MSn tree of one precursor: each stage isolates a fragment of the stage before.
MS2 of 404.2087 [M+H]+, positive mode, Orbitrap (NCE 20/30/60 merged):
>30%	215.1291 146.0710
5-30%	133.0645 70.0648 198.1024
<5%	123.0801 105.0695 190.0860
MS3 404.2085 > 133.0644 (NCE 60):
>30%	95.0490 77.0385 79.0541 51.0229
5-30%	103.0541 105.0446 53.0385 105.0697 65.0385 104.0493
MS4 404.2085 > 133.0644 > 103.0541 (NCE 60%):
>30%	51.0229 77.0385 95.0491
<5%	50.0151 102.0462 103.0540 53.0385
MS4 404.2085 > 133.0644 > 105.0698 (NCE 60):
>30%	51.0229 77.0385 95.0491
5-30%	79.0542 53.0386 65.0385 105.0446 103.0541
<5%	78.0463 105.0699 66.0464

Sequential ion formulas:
C23H26N5O2+ -(C14H17N5O)-> C9H9O+ -(CH2O)-> C8H7+
C23H26N5O2+ -(C14H17N5O)-> C9H9O+ -(CO)-> C8H9+
FORMULA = C23H25N5O2
SMILES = C(=O)(CNC(=O)c1cc(C)cc(C)c1)N1CCCC1c1nc(-c2ccccc2)n[nH]1
